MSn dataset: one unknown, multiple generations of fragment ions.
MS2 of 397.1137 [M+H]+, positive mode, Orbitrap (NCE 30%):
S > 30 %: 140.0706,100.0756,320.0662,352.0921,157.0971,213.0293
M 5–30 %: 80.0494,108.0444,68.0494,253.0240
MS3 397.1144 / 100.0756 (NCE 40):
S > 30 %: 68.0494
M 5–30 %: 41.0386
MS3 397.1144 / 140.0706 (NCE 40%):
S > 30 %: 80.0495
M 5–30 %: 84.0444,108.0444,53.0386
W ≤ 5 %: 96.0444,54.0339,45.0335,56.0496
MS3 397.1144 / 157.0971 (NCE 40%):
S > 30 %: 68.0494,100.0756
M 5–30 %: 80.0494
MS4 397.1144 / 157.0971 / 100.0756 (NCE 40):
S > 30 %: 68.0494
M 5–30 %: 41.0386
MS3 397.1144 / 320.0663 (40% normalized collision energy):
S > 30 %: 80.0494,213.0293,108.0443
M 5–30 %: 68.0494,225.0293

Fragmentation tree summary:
C17H19F2N4O3S+, minus C12H9F2N3O2S gives C5H10NO+
C17H19F2N4O3S+, minus C10H9F2N3OS gives C7H10NO2+
C17H19F2N4O3S+, minus C10H6F2N2OS gives C7H13N2O2+, minus C2H3NO gives C5H10NO+
C17H19F2N4O3S+, minus C2H7NO2 gives C15H12F2N3OS+
From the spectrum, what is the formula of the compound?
C17H18F2N4O3S
Report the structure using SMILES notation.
COC1CC(C(N)=O)N(CC(=O)Nc2nc(-c3ccc(F)c(F)c3)cs2)C1
